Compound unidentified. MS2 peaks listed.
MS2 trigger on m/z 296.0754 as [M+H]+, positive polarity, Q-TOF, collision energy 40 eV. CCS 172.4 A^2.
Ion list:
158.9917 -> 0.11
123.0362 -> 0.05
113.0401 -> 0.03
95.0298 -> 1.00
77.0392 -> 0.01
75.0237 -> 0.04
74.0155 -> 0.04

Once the [M+H]+ adduct is accounted for, M = 296.0754 - 1.0073 = 295.0681 Da.
The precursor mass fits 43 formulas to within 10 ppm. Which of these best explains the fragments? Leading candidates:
C14H14FNO3S +1.0 ppm, 100%
C7H14FN7OS2 -1.4 ppm, 100%
C11H15F2NO4S -2.9 ppm, 100%
Coverage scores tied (C14H14FNO3S, C7H14FN7OS2); formula set to C14H14FNO3S (+1.0 ppm, RDBE 8).
With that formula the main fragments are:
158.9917 C6H4FO2S+, loss of C8H11NO
95.0298 C6H4F+, loss of C8H11NO3S
74.0155 C6H2+, loss of C8H13FNO3S
The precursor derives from 3-fluoro-N-(2-phenoxyethyl)benzene-1-sulfonamide (C14H14FNO3S), SMILES c1ccc(OCCNS(=O)(=O)c2cccc(F)c2)cc1.
